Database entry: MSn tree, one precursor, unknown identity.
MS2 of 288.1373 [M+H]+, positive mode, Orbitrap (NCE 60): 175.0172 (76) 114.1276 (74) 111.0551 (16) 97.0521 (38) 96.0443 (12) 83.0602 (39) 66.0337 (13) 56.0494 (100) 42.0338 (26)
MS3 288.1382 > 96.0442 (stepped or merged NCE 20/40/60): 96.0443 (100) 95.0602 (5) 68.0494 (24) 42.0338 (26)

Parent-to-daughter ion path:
C12H22N3O3S+ -(C7H16N2O2S)-> C5H6NO+
Q: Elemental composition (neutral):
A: C12H21N3O3S
Q: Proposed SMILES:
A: CCC1CCN(S(=O)(=O)NCc2ocnc2C)CC1
Q: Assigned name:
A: 4-ethyl-N-[(4-methyl-1,3-oxazol-5-yl)methyl]piperidine-1-sulfonamide
